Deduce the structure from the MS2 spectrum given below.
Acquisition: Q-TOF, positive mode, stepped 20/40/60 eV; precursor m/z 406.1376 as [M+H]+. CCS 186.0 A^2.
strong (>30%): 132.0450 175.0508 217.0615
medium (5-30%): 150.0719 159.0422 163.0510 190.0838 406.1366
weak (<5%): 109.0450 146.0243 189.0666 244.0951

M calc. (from [M+H]+): 406.1376 - 1.0073 = 405.1303 Da
Taking C20H18F3N3O3 from the 152 candidates at 10 ppm (+0.7 ppm error, RDBE 12).
Top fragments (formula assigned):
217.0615 C11H9N2O3+, loss of C9H10F3N
190.0838 C9H11F3N+, loss of C11H8N2O3
159.0422 C8H6F3+, loss of C12H13N3O3
150.0719 C9H9FN+, loss of C11H10F2N2O3
The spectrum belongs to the C20H18F3N3O3 compound CN(Cc1ccccc1C(F)(F)F)C(=O)CCn1c(=O)[nH]c(=O)c2ccccc21.
